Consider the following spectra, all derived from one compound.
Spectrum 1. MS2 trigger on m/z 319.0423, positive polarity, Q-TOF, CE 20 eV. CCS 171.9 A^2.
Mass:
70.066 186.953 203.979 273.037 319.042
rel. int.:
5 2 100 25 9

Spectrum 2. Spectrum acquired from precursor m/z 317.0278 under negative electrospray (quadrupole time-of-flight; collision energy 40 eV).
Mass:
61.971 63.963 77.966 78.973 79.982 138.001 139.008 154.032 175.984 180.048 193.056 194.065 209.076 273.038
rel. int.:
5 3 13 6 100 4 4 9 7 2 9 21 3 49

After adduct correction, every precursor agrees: 318.0350 from 319.0423 as [M+H]+; 318.0351 from 317.0278 as [M-H]-.
- Assigned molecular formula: C11H14N2O5S2
- Exercise: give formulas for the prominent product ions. from the [M+H]+ precursor, 273.037 C10H13N2O3S2+; 203.979 C6H6NO3S2+; 70.066 C4H8N+
- Common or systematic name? 1-(5-methyl-4-sulfamoylthiophene-2-carbonyl)pyrrolidine-2-carboxylic acid
- Structure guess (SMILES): S(N)(=O)(=O)c1cc(C(=O)N2CCCC2C(=O)O)sc1C
